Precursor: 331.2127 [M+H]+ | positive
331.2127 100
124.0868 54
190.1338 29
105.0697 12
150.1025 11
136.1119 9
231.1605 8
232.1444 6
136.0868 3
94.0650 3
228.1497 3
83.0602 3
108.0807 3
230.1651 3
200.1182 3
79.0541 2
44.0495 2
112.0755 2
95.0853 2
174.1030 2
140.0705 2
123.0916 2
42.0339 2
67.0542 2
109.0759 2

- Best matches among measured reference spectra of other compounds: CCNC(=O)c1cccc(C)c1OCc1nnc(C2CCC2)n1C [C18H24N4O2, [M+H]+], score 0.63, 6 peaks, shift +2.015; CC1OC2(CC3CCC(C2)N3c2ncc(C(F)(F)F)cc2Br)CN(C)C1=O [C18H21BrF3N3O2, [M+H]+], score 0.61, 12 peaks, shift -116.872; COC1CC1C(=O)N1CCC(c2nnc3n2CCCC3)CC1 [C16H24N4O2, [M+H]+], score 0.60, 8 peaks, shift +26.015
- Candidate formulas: C18H26N4O2 (-0.5 ppm), C10H28ClFN8O (-1.3 ppm), C17H30O6 (+3.6 ppm), C15H27FN4O3 (-3.9 ppm), C11H23FN10O (+4.2 ppm); 12 CHNOPSFCl formulas within 5 ppm
- Give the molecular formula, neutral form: C18H26N4O2
- Structure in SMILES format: n1c(C)cc(N2C3CCC2CC2(C3)CN(C)C(=O)C(C)O2)nc1C
- Instrument: Orbitrap ID-X
- Collision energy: NCE 60
